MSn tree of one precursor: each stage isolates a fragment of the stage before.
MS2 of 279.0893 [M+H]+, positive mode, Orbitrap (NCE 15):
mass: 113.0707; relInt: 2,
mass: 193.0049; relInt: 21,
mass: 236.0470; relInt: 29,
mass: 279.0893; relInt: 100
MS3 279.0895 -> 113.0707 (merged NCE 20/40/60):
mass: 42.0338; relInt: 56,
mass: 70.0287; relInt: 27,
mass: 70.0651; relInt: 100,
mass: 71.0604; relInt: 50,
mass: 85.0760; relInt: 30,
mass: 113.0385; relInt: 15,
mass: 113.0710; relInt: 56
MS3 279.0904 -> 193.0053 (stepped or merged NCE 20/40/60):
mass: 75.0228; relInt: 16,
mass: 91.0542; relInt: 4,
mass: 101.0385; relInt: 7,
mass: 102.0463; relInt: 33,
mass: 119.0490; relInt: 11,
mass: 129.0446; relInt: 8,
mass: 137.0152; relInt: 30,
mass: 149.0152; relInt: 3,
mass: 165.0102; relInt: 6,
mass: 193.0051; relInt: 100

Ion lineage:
C14H16ClN2O2+ -(C9H7ClO)-> C5H9N2O+
C14H16ClN2O2+ -(C4H10N2)-> C10H6ClO2+
1. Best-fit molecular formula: C14H15ClN2O2
2. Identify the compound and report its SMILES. c1cc(Cl)c2oc(C(=O)N3CCNCC3)c(C)c2c1
